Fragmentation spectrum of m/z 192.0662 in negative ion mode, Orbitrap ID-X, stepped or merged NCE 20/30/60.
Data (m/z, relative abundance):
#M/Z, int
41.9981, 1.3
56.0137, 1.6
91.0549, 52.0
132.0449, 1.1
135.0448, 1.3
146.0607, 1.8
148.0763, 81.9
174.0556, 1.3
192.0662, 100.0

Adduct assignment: [M-H]-. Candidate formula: C10H11NO3. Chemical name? 2-Methylhippuric acid. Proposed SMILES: N(CC(=O)O)C(=O)c1ccccc1C.
